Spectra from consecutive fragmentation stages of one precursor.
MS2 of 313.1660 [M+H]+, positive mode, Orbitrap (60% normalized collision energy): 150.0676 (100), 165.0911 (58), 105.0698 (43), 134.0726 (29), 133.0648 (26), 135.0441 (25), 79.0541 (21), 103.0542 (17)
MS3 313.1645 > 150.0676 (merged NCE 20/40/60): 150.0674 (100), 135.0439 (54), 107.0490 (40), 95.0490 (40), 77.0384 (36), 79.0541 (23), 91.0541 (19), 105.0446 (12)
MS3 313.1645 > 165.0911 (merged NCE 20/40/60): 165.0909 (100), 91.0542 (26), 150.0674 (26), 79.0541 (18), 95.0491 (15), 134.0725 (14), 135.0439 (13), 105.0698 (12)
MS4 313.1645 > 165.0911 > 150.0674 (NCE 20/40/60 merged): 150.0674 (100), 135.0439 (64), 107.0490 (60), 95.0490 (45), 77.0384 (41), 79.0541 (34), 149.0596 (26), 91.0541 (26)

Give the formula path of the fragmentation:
C17H21N4O2+ -(C8H11N4)-> C9H10O2+
C17H21N4O2+ -(C7H8N4)-> C10H13O2+ -(CH3)-> C9H10O2+
Formula: C17H20N4O2
Smiles: c1cnc(NCCc2ccc(OC)c(OC)c2)c2cc(C)nn12
